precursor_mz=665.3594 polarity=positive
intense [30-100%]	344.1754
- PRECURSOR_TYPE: [2M+Na]+
- Molecule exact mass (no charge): 321.1853
- So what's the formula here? C17H24FN3O2
- Rings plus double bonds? 7
- Instrument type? Bruker timsTOF Pro 2
- Collision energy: 60 eV
- Collision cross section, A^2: 266.2
